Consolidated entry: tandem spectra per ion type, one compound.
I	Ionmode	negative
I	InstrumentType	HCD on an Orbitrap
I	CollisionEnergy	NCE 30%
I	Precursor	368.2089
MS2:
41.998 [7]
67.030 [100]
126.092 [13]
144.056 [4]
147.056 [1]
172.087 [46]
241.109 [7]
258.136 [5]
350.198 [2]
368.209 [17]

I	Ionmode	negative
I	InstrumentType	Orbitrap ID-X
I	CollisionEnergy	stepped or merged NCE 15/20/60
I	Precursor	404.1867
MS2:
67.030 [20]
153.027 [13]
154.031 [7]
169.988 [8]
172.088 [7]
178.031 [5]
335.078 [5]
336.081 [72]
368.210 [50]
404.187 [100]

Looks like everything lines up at 369.2162 from 368.2089 as [M-H]-, 369.2173 from 404.1867 as [M+Cl]- neutral.
FORMULA: C20H27N5O2
FRAGMENTS: from the [M-H]- precursor, 241.109 C13H13N4O-, 172.087 C10H10N3-, 126.092 C7H12NO-, 67.030 C3H3N2-, 41.998 CNO-
SMILES: c1ccc(CNC(=O)CC(C)NC(=O)C2CCCCC2)c(-n2ccnc2)n1
